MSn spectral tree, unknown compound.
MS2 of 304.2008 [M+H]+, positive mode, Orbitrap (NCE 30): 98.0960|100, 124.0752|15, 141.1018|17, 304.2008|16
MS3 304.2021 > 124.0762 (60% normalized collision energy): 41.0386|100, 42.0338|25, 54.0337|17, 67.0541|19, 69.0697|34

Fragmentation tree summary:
C17H26N3O2+ -(C10H16N2O)-> C7H10NO+
{"formula": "C17H25N3O2", "smiles": "CCCOc1ccc(C=NNC(=O)CN2CCCCC2)cc1"}
